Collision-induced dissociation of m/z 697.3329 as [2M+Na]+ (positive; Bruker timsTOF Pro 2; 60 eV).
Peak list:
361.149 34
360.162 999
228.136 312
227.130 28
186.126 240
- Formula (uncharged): C18H27NO3S
- Resolved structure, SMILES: Cc1ccc(C(C)(C)CNC(=O)CS(=O)(=O)C2CCCC2)cc1
